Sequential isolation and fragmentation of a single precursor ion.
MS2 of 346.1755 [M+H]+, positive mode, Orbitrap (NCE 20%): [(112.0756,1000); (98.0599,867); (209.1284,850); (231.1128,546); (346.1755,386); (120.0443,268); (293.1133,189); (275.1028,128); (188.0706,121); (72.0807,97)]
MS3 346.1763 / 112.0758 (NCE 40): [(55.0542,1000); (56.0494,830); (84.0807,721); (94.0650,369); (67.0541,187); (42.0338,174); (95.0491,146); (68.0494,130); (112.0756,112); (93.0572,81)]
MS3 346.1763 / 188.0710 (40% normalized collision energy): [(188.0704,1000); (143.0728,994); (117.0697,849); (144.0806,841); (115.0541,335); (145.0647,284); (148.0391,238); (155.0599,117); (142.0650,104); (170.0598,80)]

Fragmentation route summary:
C18H24N3O4+, minus C12H14N2O3 gives C6H10NO+
C18H24N3O4+, minus C7H14N2O2 gives C11H10NO2+
1. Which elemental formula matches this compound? C18H23N3O4
2. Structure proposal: O=C(O)c1ccc(NC(=O)C2CCN(C(=O)N3CCCC3)CC2)cc1
